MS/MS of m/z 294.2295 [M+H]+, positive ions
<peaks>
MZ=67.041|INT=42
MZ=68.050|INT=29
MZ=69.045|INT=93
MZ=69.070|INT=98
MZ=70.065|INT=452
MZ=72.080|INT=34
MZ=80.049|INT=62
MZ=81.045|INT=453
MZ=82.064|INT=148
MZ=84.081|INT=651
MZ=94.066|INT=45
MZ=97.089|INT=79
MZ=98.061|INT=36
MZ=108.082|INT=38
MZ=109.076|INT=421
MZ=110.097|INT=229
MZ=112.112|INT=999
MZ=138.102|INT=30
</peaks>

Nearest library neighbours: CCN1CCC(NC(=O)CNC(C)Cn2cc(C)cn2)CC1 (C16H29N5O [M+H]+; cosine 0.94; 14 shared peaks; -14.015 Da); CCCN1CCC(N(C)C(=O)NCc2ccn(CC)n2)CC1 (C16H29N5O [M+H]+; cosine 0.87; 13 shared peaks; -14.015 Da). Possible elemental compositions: C15H27N5O (+2.3 ppm), C13H32N3O2P (-3.4 ppm), C14H32ClN3O (-4.0 ppm), C12H31N5OS (-9.2 ppm); 6 CHNOPSFCl formulas within 10 ppm. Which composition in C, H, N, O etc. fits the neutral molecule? C15H27N5O. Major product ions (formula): 112.112 C7H14N+; 84.081 C5H10N+; 81.045 C4H5N2+. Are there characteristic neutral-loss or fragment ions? 84.081 = tetrahydropyridinium (piperidine type). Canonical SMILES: C(=O)(CNC(C)Cn1cccn1)NC1CCN(CC)CC1. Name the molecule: N-(1-ethylpiperidin-4-yl)-2-{[1-(1H-pyrazol-1-yl)propan-2-yl]amino}acetamide. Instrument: Bruker timsTOF Pro 2. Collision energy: 60 eV. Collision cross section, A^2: 168.5.
